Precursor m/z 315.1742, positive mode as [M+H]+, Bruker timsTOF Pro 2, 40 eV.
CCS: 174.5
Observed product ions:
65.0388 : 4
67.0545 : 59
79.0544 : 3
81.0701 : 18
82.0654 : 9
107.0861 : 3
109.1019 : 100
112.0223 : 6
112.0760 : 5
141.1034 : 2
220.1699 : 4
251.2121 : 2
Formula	C15H26N2O3S
Rdbe	4
Groups	amide, sulfonamide, piperidine
Smiles	C1CC2(CS(=O)(=O)N3CCC(C(=O)NC)CC3)CCC1C2
